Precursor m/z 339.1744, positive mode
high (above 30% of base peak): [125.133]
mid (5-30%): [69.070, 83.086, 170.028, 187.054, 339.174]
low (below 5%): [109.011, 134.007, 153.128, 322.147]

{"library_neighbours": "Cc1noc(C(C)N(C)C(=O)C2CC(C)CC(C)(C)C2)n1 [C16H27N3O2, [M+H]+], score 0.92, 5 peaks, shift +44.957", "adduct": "[M+H]+", "formula": "C17H26N2O3S", "smiles": "CC1CCC(C)(C(=O)NCc2ccccc2S(N)(=O)=O)C1(C)C", "name": "(1R,3S)-1,2,2,3-tetramethyl-N-[(2-sulfamoylphenyl)methyl]cyclopentane-1-carboxamide", "instrument": "Bruker timsTOF Pro 2", "collision_energy": "20/40/60 eV combined", "ccs": "176.8"}
